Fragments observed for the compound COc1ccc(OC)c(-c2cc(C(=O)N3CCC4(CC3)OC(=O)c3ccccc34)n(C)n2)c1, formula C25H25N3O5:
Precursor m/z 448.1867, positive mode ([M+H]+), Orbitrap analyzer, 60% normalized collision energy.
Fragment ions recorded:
68.0492	21
131.0853	11
169.0646	35
176.0704	38
202.0736	40
215.0451	12
217.0971	100
245.0919	89
